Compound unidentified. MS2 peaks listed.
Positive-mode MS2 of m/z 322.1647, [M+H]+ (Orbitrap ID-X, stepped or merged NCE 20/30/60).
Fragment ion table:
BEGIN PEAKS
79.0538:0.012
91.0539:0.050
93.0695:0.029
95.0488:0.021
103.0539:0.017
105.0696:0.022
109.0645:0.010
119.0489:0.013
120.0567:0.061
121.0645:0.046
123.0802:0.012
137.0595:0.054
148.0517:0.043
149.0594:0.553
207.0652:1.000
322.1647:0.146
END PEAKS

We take [M+H]+, so the intact neutral weighs 322.1647 - 1.0073 = 321.1574 Da.
Entry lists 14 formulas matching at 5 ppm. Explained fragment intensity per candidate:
C17H23NO5 -0.6 ppm, 100%
C10H23N7O3S -2.8 ppm, 68%
C10H20FN7O4 +4.2 ppm, 70%
best_formula=C17H23NO5 ppm_error=-0.6 rdbe=7
Sub-formulas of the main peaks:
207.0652 C11H11O4+, loss of C6H13NO
149.0594 C9H9O2+, loss of C8H15NO3
137.0595 C8H9O2+, loss of C9H15NO3
120.0567 C8H8O+, loss of C9H16NO4
91.0539 C7H7+, loss of C10H17NO5
Each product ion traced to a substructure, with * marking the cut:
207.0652 *C(=O)c1cc(C)c(OCC(=O)O)c(C)c1
149.0594 *Oc1c(C)cc(C(*)=O)cc1C
120.0567 *Oc1c(C)cc(*)cc1C
Spectrum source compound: Cc1cc(C(=O)NC(C)C2CCCO2)cc(C)c1OCC(=O)O, C17H23NO5.
